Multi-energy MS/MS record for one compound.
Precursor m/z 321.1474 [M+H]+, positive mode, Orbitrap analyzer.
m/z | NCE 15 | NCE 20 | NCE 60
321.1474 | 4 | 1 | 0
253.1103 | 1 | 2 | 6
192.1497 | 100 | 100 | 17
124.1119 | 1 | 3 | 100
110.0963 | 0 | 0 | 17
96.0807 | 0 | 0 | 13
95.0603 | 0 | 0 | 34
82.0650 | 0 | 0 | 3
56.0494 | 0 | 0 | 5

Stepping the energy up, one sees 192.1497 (C11H18N3+) lose its lead to 124.1119 (C8H14N+).
1. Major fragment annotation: 192.1497 C11H18N3+, 124.1119 C8H14N+, 110.0963 C7H12N+, 96.0807 C6H10N+, 95.0603 C5H7N2+
2. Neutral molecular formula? C16H21ClN4O
3. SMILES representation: c1cnn(CCN2CCC(COc3ccncc3Cl)CC2)c1
